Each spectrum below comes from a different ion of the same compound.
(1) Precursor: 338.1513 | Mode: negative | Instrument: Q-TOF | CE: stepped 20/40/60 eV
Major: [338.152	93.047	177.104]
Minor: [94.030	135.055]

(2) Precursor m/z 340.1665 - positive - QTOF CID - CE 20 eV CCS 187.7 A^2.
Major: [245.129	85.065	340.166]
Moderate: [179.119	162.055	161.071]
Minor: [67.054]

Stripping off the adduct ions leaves 339.1586 from 338.1513 as [M-H]-; 339.1592 from 340.1665 as [M+H]+.
1. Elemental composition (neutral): C19H21N3O3
2. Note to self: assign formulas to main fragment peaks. from the [M+H]+ precursor, 245.129 C14H17N2O2+; 179.119 C10H15N2O+; 162.055 C9H8NO2+; 161.071 C9H9N2O+; 85.065 C5H9O+
3. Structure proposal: CC(=O)Nc1ccc(C(=O)N(CC2CCCO2)c2ccncc2)cc1
